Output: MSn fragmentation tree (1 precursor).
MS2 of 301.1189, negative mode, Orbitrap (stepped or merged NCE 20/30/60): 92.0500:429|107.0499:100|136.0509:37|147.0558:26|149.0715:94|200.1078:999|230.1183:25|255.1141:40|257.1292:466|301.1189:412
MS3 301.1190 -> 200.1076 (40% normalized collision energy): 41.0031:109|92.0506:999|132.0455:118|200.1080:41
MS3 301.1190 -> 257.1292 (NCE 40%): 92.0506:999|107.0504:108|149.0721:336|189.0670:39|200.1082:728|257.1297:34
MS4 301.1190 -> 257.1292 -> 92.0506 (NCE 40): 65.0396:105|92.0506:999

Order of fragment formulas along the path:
C16H17N2O4- -(C3H3NO3)-> C13H14NO-
C16H17N2O4- -(CO2)-> C15H17N2O2- -(C9H11NO2)-> C6H6N-
ADDUCT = [M-H]-
FORMULA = C16H18N2O4
SMILES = O=C(O)CNC(=O)c1ccc(NC(=O)CC2C=CCC2)cc1
